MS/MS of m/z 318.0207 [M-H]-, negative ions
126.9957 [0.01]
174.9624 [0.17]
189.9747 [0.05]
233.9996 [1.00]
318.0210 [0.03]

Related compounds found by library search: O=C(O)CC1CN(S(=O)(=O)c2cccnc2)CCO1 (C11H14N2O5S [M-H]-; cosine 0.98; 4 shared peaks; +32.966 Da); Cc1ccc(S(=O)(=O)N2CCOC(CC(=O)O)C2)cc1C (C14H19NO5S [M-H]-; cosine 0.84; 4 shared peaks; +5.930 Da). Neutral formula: C12H14ClNO5S. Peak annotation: 233.9996 C8H9ClNO3S-; 189.9747 C6H5ClNO2S-; 174.9624 C6H4ClO2S-. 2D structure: C1COC(CC(=O)O)CN1S(=O)(=O)c1ccc(Cl)cc1. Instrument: Bruker timsTOF Pro 2. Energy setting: 20 eV. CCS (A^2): 186.5.
